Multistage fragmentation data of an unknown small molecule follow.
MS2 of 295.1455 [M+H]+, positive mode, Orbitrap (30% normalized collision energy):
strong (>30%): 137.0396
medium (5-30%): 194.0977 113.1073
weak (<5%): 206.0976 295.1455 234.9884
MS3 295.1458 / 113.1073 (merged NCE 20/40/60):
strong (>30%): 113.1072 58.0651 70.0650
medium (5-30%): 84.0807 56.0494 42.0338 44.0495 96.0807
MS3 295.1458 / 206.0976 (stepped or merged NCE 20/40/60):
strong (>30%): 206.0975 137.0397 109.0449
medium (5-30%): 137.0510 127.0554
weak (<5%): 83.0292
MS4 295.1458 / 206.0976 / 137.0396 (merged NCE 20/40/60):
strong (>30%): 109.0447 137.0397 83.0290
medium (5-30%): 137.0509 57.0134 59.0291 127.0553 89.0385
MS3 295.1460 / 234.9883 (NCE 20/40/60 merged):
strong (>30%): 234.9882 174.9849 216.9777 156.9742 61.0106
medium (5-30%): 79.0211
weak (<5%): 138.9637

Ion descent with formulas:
C15H20FN2O3+, minus C9H7FO3 gives C6H13N2+
C15H20FN2O3+, minus C3H7NO2 gives C12H13FNO+, minus C4H7N gives C8H6FO+
1. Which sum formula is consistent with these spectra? C15H19FN2O3
2. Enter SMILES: Cc1cc(C(=O)N2CCCN(CC(=O)O)CC2)ccc1F
